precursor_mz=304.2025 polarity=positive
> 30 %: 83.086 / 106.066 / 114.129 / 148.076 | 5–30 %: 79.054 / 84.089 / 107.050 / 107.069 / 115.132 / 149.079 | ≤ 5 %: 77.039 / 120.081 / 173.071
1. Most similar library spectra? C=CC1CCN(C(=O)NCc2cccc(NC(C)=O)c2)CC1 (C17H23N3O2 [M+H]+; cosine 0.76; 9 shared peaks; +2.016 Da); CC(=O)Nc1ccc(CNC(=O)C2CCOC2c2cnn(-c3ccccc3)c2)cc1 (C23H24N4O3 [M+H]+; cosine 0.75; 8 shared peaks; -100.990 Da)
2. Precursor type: [M+H]+
3. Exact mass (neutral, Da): 303.1947
4. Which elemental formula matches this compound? C17H25N3O2
5. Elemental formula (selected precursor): C17H26N3O2+
6. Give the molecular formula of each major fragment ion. 148.076 C9H10NO+; 114.129 C7H16N+; 106.066 C7H8N+; 83.086 C6H11+; 79.054 C6H7+
7. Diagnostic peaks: 77.039 = phenyl
8. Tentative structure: CC(=O)Nc1cccc(CNC(=O)N(C)CC2CCCC2)c1
9. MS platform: Bruker timsTOF Pro 2
10. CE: 40 eV
11. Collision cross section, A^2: 170.8
